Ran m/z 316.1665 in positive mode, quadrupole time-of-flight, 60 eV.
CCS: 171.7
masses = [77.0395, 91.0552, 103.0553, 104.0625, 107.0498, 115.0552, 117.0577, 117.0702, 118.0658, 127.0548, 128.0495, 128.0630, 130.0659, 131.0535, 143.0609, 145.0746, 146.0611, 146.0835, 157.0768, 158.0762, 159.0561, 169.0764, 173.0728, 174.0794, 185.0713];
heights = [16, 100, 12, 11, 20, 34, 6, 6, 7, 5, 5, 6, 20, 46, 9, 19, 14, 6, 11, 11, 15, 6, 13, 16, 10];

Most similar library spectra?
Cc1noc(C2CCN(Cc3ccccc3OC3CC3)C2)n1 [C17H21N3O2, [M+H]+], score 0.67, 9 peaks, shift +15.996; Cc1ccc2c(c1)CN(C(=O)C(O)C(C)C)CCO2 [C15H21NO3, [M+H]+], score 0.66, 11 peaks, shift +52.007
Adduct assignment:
[M+H]+
Possible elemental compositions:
C14H28ClF2NS (-2.2 ppm), C8H23FN7O3P (+2.6 ppm), C17H21N3O3 (+3.0 ppm), C10H26FN5OS2 (+9.3 ppm), C22H21NO (-9.8 ppm); 34 CHNOPSFCl formulas within 10 ppm
Formula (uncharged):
C17H21N3O3
Proposed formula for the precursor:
C17H22N3O3+
Fragment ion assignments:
115.0552 C9H7+, 107.0498 C7H7O+, 91.0552 C7H7+
So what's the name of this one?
1-[(2S,3S)-2-{3-[1-(2-methoxyphenyl)cyclopropyl]-1,2,4-oxadiazol-5-yl}oxolan-3-yl]methanamine
Which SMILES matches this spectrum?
COc1ccccc1C1(c2noc(C3OCCC3CN)n2)CC1
